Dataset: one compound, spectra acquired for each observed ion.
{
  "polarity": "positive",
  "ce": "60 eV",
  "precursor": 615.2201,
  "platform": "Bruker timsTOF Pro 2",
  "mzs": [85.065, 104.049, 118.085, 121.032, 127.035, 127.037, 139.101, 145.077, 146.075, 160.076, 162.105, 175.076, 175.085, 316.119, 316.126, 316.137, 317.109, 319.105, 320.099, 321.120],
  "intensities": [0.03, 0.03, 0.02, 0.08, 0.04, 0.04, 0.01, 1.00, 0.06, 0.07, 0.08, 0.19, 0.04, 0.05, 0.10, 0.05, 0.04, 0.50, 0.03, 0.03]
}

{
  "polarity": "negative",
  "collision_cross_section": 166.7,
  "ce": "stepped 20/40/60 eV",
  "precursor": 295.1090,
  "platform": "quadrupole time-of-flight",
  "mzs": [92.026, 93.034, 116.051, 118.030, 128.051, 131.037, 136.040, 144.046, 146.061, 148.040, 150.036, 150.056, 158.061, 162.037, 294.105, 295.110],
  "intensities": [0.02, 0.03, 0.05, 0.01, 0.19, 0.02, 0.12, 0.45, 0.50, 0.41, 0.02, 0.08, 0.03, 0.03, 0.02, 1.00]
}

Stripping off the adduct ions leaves 296.1154 from 615.2201 as [2M+Na]+; 296.1163 from 295.1090 as [M-H]-.
Which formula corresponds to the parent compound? C17H16N2O3. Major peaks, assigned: from the [2M+Na]+ precursor, 319.105 C17H16N2NaO3+; 160.076 C10H10NO+; 145.077 C9H9N2+; 104.049 C7H6N+. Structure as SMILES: O=C1CC(CNC(=O)c2cccc(O)c2)c2ccccc2N1. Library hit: 3-hydroxy-N-[(2-oxo-1,2,3,4-tetrahydroquinolin-4-yl)methyl]benzamide.
